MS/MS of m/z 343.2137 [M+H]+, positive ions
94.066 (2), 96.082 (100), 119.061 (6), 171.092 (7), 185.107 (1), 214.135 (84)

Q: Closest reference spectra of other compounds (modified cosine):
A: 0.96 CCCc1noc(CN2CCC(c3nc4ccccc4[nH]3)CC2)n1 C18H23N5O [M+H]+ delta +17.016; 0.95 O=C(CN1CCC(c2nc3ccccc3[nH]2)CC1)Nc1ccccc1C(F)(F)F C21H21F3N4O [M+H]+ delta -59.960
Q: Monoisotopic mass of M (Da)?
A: 342.2056
Q: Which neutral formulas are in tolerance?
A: C12H26N10S (+0.5 ppm), C19H26N4O2 (+2.5 ppm), C12H31N4O5P (+9.4 ppm), C17H25F3N4 (+9.6 ppm); 33 CHNOPSFCl formulas within 10 ppm
Q: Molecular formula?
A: C19H26N4O2
Q: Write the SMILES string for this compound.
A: C1CC(c2nc3ccccc3[nH]2)CCN1CCC(=O)N1CCOCC1
Q: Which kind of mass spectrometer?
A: Bruker timsTOF Pro 2
Q: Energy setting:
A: 40 eV
Q: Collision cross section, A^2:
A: 183.1
